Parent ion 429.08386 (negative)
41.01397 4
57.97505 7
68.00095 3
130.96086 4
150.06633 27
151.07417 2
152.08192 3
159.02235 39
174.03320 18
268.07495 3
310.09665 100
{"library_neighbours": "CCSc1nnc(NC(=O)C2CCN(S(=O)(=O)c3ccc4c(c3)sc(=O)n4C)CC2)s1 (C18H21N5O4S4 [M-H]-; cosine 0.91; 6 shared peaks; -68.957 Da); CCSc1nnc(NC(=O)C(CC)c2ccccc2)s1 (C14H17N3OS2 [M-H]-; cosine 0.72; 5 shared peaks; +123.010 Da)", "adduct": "[M-H]-", "formula": "C15H22N6O3S3", "precursor_ion": "C15H21N6O3S3-", "fragments": "57.97505 CNS-", "smiles": "n1nc(SCC)sc1NC(=O)C1CCN(S(=O)(=O)c2cn(CC)cn2)CC1", "name": "1-[(1-ETHYL-1H-IMIDAZOL-4-YL)SULFONYL]-N-[5-(ETHYLSULFANYL)-1,3,4-THIADIAZOL-2-YL]PIPERIDINE-4-CARBOXAMIDE", "instrument": "Orbitrap ID-X", "collision_energy": "NCE 60%"}
